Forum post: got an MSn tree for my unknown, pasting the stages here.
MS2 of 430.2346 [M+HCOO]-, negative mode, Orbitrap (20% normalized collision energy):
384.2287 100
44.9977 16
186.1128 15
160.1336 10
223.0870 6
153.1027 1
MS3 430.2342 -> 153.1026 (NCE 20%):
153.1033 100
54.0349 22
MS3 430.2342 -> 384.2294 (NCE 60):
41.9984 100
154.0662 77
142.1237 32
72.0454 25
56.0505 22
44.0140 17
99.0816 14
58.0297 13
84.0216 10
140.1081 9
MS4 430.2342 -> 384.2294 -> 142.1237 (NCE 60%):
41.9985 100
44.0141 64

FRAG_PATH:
C23H32N3O5- -(C15H19NO4)-> C8H13N2O-
C23H32N3O5- -(CH2O2)-> C22H30N3O3- -(C14H14N2O2)-> C8H16NO-
What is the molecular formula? C22H31N3O3
Annotation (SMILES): CC(NC(=O)NC(CO)CC(O)C(C)(C)C)c1ccc(-c2ccncc2)cc1
